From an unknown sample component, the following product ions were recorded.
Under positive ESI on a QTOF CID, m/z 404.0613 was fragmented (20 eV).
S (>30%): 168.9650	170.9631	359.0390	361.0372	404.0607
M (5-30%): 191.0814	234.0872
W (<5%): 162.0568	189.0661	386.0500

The [M+H]+ assignment implies a neutral mass of 404.0613 - 1.0073 = 403.0540 Da.
The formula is C18H18BrN3O3 (+2.2 ppm, RDBE 11).
Diagnostic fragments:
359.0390 C17H16BrN2O2+, loss of formamide (or NH3 + CO) (CH3NO)
234.0872 C11H12N3O3+, loss of C7H7Br
191.0814 C10H11N2O2+, loss of C8H8BrNO
189.0661 C10H9N2O2+, loss of C8H10BrNO
168.9650 C7H6Br+, loss of C11H13N3O3
Structure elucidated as NC(=O)CN(CCn1c(=O)oc2ccccc21)Cc1ccc(Br)cc1; its formula is C18H18BrN3O3.
